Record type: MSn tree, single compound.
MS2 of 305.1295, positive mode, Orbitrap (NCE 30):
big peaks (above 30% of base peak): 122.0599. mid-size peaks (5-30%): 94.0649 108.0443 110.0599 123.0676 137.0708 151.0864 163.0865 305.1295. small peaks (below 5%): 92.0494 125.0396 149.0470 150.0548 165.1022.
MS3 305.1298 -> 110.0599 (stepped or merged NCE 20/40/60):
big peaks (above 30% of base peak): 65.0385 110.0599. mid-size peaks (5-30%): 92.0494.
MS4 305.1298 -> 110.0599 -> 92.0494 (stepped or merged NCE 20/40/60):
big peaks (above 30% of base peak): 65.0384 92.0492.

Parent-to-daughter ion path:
C16H18FN2O3+ -(C10H10FNO2)-> C6H8NO+ -(H2O)-> C6H6N+
Adduct: [M+H]+
Formula: C16H17FN2O3
Smiles: COc1ncccc1CN(C)C(=O)COc1ccc(F)cc1
Name: 2-(4-FLUOROPHENOXY)-N-[(2-METHOXYPYRIDIN-3-YL)METHYL]-N-METHYLACETAMIDE
